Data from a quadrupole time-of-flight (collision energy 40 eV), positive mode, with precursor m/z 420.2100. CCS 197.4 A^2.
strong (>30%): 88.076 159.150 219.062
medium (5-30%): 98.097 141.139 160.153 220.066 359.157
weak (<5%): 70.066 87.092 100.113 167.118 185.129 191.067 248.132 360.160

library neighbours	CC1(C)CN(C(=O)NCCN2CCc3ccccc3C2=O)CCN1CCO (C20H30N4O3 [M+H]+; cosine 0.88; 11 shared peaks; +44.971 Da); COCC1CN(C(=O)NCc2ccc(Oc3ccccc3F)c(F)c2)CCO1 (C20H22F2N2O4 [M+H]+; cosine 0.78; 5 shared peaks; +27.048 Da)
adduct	[M+H]+
formula	C22H27F2N3O3
smiles	CC1(C)CN(C(=O)NCc2ccc(Oc3ccccc3F)c(F)c2)CCN1CCO
